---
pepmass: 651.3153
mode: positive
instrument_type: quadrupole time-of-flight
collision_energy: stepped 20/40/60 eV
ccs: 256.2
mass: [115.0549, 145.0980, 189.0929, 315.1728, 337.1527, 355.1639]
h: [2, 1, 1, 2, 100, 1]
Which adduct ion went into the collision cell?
[2M+Na]+
Top-ranked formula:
C18H22N2O3
Fragment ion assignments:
337.1527 C18H22N2NaO3+
Report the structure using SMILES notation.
COc1ccccc1CC(C)(C)NC(=O)c1ccc(=O)n(C)c1
